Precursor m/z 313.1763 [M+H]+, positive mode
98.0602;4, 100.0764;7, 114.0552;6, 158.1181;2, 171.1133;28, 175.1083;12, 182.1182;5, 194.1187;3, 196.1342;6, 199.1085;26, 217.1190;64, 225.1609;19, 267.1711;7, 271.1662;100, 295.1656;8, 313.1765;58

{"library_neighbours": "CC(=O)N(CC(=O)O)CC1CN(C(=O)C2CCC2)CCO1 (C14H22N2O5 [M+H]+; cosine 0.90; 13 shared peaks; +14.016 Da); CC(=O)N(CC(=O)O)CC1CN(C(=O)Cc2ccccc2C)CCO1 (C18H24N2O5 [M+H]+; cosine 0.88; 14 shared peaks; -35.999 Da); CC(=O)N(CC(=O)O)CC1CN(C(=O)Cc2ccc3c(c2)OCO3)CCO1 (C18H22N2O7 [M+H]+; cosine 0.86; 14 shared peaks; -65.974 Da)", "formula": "C15H24N2O5", "precursor_ion": "C15H25N2O5+", "smiles": "CC(=O)N(CC(=O)O)CC1CN(C(=O)C2CC(C)C2)CCO1", "instrument": "Bruker timsTOF Pro 2", "collision_energy": "20 eV", "ccs": "171.3"}
